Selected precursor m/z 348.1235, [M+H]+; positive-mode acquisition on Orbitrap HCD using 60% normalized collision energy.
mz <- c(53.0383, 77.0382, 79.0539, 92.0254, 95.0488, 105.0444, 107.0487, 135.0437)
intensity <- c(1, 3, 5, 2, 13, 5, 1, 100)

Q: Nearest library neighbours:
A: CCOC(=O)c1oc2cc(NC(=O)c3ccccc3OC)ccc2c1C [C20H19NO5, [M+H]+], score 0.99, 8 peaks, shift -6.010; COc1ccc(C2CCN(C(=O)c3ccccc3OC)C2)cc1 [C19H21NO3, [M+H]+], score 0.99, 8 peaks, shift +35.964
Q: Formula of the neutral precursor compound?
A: C21H17NO4
Q: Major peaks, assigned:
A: 135.0437 C8H7O2+, 95.0488 C6H7O+, 79.0539 C6H7+
Q: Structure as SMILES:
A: COc1ccccc1C(=O)Nc1ccc2c(c1)COc1ccccc1O2
